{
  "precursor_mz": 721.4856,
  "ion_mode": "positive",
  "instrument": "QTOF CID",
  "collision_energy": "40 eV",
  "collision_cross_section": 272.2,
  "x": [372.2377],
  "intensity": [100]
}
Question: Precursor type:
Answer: [2M+Na]+
Question: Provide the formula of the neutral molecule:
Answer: C18H31N5O2
